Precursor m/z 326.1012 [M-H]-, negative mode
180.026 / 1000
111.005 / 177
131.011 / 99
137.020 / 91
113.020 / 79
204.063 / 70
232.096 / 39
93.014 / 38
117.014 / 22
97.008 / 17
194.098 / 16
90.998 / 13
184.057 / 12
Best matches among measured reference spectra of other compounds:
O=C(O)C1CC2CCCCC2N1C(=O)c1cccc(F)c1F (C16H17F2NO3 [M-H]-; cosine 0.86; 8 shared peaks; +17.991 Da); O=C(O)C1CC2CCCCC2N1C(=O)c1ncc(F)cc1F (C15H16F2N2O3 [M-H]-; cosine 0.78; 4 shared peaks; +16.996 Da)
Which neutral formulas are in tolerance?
C11H22FN3O3S2 (-0.6 ppm), C16H16F3NO3 (+0.8 ppm), C15H22NO3PS (+8.2 ppm), C14H15F6NO (+8.2 ppm); 54 CHNOPSFCl formulas within 10 ppm
Give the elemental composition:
C16H16F3NO3
Groups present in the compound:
carboxylic acid, amide, benzene ring, pyrrolidine, aryl fluoride
Resolved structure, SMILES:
O=C(O)C1CC2CCCCC2N1C(=O)c1ccc(F)c(F)c1F
Q: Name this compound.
1-(2,3,4-trifluorobenzoyl)-octahydro-1H-indole-2-carboxylic acid
Which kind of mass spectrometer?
Bruker timsTOF Pro 2
CE:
60 eV
Collision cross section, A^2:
180.9
